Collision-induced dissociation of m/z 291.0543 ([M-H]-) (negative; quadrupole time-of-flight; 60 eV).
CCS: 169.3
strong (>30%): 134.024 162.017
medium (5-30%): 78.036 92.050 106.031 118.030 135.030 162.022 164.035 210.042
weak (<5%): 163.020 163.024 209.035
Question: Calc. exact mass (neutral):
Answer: 292.0615
Question: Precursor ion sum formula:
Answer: C14H12ClN2O3-
Question: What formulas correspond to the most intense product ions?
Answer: 210.042 C12H6N2O2-, 164.035 C8H6NO3-, 134.024 C7H4NO2-, 118.030 C7H4NO-, 106.031 C6H4NO-, 92.050 C6H6N-, 78.036 C5H4N-
Question: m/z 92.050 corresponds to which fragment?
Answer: C6H6N-
Question: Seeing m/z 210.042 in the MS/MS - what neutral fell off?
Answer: C2H6ClO
Question: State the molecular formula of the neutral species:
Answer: C14H13ClN2O3
Question: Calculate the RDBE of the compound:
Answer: 9
Question: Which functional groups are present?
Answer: amide; alcohol; methoxy; benzene ring; pyridine; aryl chloride
Question: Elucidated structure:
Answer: COc1ccc(NC(=O)c2ccncc2Cl)cc1CO
